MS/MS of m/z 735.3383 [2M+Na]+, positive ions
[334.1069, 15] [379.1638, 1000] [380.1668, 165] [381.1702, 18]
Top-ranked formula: C20H24N2O4
Fragment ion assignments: 379.1638 C20H24N2NaO4+
Anyone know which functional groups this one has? amide, methoxy, benzene ring
Structural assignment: C(=O)(COc1c(OC)cccc1C(=O)N(C)C)Nc1ccc(CC)cc1
Which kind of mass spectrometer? Bruker timsTOF Pro 2
Which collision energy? 40 eV
Collision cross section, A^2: 264.0
